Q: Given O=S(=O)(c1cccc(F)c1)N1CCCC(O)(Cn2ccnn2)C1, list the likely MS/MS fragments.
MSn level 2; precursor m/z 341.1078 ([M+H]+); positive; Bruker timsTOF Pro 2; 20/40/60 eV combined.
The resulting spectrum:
         m/e    INTENSITY   Annotation
======================================
     341.109         1000 C14H18FN4O3S+
     254.065          858 C12H13FNO2S+
      95.030          683       C6H4F+
     158.992          236    C6H4FO2S+
     323.098          155 C14H16FN4O2S+
      94.066          119
     272.076           69 C12H15FNO3S+
     242.065           52 C11H13FNO2S+
Collision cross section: 175.1
